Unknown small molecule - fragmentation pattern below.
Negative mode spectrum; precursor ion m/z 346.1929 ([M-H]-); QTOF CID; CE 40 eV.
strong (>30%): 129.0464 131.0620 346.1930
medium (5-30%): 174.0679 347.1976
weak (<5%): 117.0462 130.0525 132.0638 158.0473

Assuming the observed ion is [M-H]-, M is 346.1929 + 1.0073 = 347.2002 Da.
Accurate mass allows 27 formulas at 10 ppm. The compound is C22H25N3O (+1.2 ppm, 12 rings plus double bonds).
Consistent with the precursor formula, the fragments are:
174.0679 C9H8N3O-, loss of C13H16
131.0620 C8H7N2-, loss of C14H17NO
129.0464 C8H5N2-, loss of C14H19NO
117.0462 C7H5N2-, loss of C15H19NO
Annotated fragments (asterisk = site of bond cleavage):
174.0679 *NC(=O)Cc1c[nH]c2ncccc12
131.0620 *Cc1c[nH]c2ncccc12
129.0464 *Cc1c[nH]c2ncccc12
117.0462 *c1c[nH]c2ncccc12
The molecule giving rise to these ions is CC(C)c1ccc2c(c1)C(NC(=O)Cc1c[nH]c3ncccc13)CCC2 (C22H25N3O).
